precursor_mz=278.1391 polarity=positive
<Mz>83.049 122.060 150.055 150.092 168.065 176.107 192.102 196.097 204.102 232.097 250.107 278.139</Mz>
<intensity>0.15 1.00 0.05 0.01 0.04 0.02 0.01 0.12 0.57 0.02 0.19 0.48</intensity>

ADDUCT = [M+H]+
NEUTRAL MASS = 277.1314
CANDIDATE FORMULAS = C15H19NO4 (+1.5 ppm), C13H21F2NOS (+2.3 ppm), C10H19F4NO3 (+6.2 ppm), C8H16FN7O3 (+7.1 ppm); 15 CHNOPSFCl formulas within 10 ppm
FORMULA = C15H19NO4
SMILES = CCOC(=O)COc1cccc(NC(=O)C2CCC2)c1
INSTRUMENT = Bruker timsTOF Pro 2
COLLISION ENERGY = 20 eV
CCS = 166.4
